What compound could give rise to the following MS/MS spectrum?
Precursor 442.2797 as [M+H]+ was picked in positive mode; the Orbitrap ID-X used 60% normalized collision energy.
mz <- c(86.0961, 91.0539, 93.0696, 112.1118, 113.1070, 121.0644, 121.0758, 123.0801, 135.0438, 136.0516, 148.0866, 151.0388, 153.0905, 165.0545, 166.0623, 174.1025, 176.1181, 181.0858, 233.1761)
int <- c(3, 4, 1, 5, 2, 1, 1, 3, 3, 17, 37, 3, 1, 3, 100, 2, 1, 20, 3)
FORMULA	C24H35N5O3
SMILES	CCCN1CCN(c2ncc3c(n2)CCN(Cc2ccc(OC)c(OC)c2OC)C3)CC1
NAME	1-PROPYL-4-{6-[(2,3,4-TRIMETHOXYPHENYL)METHYL]-5H,6H,7H,8H-PYRIDO[4,3-D]PYRIMIDIN-2-YL}PIPERAZINE
